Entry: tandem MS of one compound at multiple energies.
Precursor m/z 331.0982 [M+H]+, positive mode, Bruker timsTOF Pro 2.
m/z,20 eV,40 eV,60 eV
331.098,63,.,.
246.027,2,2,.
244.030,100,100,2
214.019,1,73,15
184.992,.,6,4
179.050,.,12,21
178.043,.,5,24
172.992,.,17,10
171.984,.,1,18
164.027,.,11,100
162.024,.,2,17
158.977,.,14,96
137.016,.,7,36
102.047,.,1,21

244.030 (C11H12Cl2NO+) is most intense at low collision energy but is overtaken by 164.027 (C9H7ClN+) at high collision energy.
Can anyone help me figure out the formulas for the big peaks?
244.030 C11H12Cl2NO+, 214.019 C10H10Cl2N+, 178.043 C10H9ClN+, 172.992 C8H7Cl2+, 171.984 C8H6Cl2+, 164.027 C9H7ClN+, 162.024 C10H7Cl+, 158.977 C7H5Cl2+
Molecular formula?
C15H20Cl2N2O2
Assigned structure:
CCNC(=O)CCN1CCOC(c2ccc(Cl)c(Cl)c2)C1
